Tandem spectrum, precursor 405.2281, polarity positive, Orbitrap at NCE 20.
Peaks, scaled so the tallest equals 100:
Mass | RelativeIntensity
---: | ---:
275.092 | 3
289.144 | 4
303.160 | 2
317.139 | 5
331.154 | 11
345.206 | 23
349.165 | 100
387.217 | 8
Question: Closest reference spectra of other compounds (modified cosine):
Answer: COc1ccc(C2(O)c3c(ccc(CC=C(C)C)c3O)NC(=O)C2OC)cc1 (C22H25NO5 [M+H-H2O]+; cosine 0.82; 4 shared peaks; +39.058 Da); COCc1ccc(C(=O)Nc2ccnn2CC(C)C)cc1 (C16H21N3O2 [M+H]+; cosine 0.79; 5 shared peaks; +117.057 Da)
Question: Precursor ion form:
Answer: [M+H]+
Question: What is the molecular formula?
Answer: C23H32O6
Question: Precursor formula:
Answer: C23H33O6+
Question: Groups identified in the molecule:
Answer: carboxylic acid, ketone, phenol, methoxy, benzene ring, prenyl
Question: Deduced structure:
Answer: CCCC(CC(=O)O)c1c(OC)c(CC=C(C)C)c(O)c2c1OC(C)C(C)C2=O
